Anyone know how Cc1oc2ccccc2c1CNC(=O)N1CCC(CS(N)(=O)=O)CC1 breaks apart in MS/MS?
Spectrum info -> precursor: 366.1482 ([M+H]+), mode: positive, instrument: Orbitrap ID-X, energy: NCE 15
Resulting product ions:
m/z, Relative, annotation
145.065, 3, C10H9O+
179.085, 2, C6H15N2O2S+
205.064, 92, C7H13N2O3S+
223.075, 76, 
234.091, 100, 
252.102, 2, 
366.148, 3, C17H24N3O4S+
